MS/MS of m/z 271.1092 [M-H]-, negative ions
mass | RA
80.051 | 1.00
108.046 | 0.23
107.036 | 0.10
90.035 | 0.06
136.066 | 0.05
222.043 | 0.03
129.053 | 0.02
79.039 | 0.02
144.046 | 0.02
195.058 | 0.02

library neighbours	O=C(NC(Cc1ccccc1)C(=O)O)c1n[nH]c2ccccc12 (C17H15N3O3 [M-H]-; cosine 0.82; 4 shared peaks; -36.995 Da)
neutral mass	272.1161
formula	C15H16N2O3
fragments	222.043 C13H6N2O2-, 108.046 C6H6NO-, 90.035 C6H4N-, 80.051 C5H6N-
smiles	COCc1cccc(NC(=O)c2ccn(C)c(=O)c2)c1
instrument	Bruker timsTOF Pro 2
collision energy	60 eV
ccs	170.7
